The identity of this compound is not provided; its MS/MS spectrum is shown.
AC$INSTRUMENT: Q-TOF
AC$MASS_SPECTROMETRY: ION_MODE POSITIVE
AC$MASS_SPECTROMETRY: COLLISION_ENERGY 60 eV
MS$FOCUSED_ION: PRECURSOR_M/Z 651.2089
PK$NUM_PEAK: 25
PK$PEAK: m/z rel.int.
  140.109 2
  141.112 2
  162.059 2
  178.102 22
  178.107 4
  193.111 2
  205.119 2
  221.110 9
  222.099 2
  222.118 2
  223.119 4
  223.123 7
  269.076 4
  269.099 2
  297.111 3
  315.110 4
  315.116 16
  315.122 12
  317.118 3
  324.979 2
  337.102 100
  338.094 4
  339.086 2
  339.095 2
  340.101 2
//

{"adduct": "[2M+Na]+", "formula": "C14H19FN2O3S", "smiles": "CCS(=O)(=O)NC1CCCN(c2cc(C)ccc2F)C1=O"}
